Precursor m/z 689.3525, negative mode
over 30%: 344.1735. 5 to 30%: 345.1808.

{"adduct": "[2M-H]-", "neutral_mass": "345.1801", "formula": "C17H23N5O3", "fragments": "344.1735 C17H22N5O3-", "instrument": "Bruker timsTOF Pro 2", "collision_energy": "20 eV", "ccs": "260.5"}
